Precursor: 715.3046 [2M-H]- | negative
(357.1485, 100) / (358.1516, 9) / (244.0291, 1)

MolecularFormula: C16H26N2O5S
Which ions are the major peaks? 357.1485 C16H25N2O5S-
Molecular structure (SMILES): C(CC)CN1CCC(NS(=O)(=O)c2c(C)oc(C)c2C(=O)O)CC1
Identify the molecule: 4-[(1-butylpiperidin-4-yl)sulfamoyl]-2,5-dimethylfuran-3-carboxylic acid
MS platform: Bruker timsTOF Pro 2
Collision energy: 60 eV
CCS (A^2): 272.4
